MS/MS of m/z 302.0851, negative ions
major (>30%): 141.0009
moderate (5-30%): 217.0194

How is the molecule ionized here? [M-H]-
Monoisotopic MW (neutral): 303.0929
Formula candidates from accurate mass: C10H18N5O2PS (+1.6 ppm), C16H17NO3S (-1.8 ppm), C9H17N7OS2 (-4.0 ppm); 24 CHNOPSFCl formulas within 5 ppm
What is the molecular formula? C16H17NO3S
What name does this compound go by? N-[4-(tetrahydro-2-furanylmethoxy)phenyl]-2-thiophenecarboxamide
Structure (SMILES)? O=C(Nc1ccc(OCC2CCCO2)cc1)c1cccs1
Which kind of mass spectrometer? Orbitrap ID-X
Which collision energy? NCE 30%
